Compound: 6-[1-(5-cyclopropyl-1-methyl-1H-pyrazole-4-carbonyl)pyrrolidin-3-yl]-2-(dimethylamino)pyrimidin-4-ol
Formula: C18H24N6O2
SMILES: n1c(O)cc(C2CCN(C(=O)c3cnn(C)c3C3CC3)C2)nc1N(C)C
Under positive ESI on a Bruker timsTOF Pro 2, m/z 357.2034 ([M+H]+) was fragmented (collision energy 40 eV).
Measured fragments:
#peak_mz	abundance
80.049	4
93.057	2
94.065	8
105.045	3
106.053	2
121.077	100
149.071	80
Collision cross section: 183.8
